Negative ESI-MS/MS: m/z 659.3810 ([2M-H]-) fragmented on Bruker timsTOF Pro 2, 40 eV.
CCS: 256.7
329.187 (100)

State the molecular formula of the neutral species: C19H26N2O3
